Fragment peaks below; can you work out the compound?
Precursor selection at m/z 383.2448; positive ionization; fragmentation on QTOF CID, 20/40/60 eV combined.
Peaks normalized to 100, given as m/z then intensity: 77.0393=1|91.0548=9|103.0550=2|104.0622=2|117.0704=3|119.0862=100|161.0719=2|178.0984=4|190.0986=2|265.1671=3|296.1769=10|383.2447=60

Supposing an [M+H]+ ion, M works out to 383.2448 - 1.0073 = 382.2375 Da.
Only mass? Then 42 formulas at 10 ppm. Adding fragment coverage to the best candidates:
C22H30N4O2 +1.7 ppm, 100%
C17H31ClN8 +3.9 ppm, 92%
C15H27FN10O +5.7 ppm, 100%
C20H29F3N4 +8.1 ppm, 92%
C18H26N10 +8.7 ppm, 92%
Tied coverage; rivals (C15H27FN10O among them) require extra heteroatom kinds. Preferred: C22H30N4O2, +1.7 ppm, RDBE 10.
Top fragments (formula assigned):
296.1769 C18H22N3O+, loss of morpholine (C4H9NO)
265.1671 C13H21N4O2+, loss of C9H10
178.0984 C9H12N3O+, loss of C13H19NO
119.0862 C9H11+, loss of C13H20N4O2
91.0548 C7H7+, loss of C15H24N4O2; benzyl/tropylium
Interpreted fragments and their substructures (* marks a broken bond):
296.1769 *C(=O)c1cnn2c1CC(CNCc1ccc(C)cc1C)CC2
265.1671 *NCC1CCn2ncc(C(=O)N3CCOCC3)c2C1
178.0984 *NCC1CCn2ncc(C(*)=O)c2C1
119.0862 *Cc1ccc(C)cc1C
The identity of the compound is Cc1ccc(CNCC2CCn3ncc(C(=O)N4CCOCC4)c3C2)c(C)c1, formula C22H30N4O2.
